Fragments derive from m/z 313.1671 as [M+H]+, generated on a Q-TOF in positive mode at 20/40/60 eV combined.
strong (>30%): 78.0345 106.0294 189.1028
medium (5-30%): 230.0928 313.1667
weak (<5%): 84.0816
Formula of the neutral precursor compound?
C17H20N4O2
Please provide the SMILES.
c1ccc(C(=O)N2CCCCC2c2nnc(C3CCC3)o2)cn1
